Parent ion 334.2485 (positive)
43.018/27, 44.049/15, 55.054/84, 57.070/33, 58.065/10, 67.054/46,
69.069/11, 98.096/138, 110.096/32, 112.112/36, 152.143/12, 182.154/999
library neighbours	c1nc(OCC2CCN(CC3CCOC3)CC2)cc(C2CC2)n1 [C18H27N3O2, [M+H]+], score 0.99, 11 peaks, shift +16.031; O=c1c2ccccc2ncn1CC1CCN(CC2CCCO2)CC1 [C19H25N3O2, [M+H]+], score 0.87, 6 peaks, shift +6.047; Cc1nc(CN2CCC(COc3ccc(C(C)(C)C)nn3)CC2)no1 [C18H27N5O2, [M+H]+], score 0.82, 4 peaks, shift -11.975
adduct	[M+H]+
formula	C19H31N3O2
fragments	182.154 C11H20NO+, 112.112 C7H14N+, 110.096 C7H12N+, 98.096 C6H12N+, 67.054 C5H7+, 57.070 C4H9+, 55.054 C4H7+
diagnostic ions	57.070 = butyl cation
smiles	CC(C)(C)c1ccc(OCC2CCN(CC3CCOC3)CC2)nn1
instrument	Orbitrap ID-X
collision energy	NCE 60%
